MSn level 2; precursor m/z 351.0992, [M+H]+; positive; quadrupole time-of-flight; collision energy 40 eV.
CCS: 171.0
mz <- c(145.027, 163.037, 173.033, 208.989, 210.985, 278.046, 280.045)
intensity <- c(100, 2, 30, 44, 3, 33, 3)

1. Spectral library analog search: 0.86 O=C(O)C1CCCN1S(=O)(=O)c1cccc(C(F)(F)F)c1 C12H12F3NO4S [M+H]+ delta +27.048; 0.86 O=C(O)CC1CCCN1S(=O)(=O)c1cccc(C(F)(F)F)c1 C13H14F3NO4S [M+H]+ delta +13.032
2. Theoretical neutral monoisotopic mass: 350.0912
3. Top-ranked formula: C14H17F3N2O3S
4. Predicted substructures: amide, sulfonamide, benzene ring, pyrrolidine, trifluoromethyl
5. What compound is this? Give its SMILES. CN(C)C(=O)C1CCCN1S(=O)(=O)c1cccc(C(F)(F)F)c1
